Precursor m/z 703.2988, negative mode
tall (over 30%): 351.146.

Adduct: [2M-H]-
Formula: C19H20N4O3
Fragments: 351.146 C19H19N4O3-
Instrument: Bruker timsTOF Pro 2
Collision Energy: 20 eV
Ccs: 252.7
